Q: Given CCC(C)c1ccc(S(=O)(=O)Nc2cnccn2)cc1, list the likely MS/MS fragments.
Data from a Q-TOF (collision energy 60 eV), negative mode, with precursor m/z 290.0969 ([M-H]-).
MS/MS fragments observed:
92.0243:12 93.0336:7 94.0408:49 118.0664:55 142.0660:13 169.0766:100 196.0876:20 260.0497:13
